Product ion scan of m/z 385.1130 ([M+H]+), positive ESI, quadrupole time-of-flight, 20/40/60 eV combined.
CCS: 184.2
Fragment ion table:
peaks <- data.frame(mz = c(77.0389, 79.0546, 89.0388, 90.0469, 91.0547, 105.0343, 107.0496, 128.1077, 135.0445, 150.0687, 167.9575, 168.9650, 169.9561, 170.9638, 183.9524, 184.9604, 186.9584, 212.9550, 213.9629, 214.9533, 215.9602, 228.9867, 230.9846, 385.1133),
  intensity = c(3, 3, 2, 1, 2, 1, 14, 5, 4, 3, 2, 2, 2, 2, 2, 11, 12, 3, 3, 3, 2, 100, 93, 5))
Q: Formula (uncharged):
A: C17H25BrN2O3
Q: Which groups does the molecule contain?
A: methoxy; secondary amine; tertiary amine; benzene ring; morpholine; aryl bromide
Q: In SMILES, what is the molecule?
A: COc1cc(Br)c(CNCC2CN(C3CC3)CCO2)cc1OC
